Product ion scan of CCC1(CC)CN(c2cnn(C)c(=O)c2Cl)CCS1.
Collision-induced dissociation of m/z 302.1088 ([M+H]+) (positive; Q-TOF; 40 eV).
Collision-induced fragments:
big peaks [> 30 %]: 172.0275. mid-size peaks [5–30 %]: 218.0151 189.9838 186.0429 158.0245 302.1095 160.0273.
CCS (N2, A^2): 165.3
